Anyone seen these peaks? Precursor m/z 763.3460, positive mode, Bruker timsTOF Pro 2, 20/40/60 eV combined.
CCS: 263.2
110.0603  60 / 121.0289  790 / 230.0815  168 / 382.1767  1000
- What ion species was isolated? [2M+H]+
- Chemical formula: C21H23N3O4
- Which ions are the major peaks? 382.1767 C21H24N3O4+; 230.0815 C13H12NO3+; 121.0289 C7H5O2+; 110.0603 C6H8NO+
- Substructure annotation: amide; benzene ring; pyrrolidine
- Inferred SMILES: Cc1cc(C2CCCN2C(=O)c2ccc(OCc3c(C)noc3C)cc2)no1
